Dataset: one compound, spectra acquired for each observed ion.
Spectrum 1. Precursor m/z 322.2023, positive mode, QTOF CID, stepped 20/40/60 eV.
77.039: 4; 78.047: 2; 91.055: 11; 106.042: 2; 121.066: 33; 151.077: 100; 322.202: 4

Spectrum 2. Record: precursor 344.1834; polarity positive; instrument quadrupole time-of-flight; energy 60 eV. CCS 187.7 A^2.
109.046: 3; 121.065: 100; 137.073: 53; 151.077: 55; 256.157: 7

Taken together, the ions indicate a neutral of 321.1950 from 322.2023 as [M+H]+, 321.1942 from 344.1834 as [M+Na]+.
{"formula": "C18H27NO4", "fragments": "from the [M+Na]+ precursor, 121.065 C8H9O+", "smiles": "CCN(Cc1ccc(OC)cc1OC)C(=O)C1CCCOC1C"}
